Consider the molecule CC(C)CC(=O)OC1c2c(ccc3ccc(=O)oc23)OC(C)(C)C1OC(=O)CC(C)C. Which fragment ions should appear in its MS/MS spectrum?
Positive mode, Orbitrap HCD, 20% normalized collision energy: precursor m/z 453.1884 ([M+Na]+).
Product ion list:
<pre>
227.0700 / 44 [C14H11O3+]
245.0801 / 140 [C14H13O4+]
329.1388 / 59 [C19H21O5+]
351.1202 / 228 [C19H20NaO5+]
453.1887 / 999 [C24H30NaO7+]
</pre>
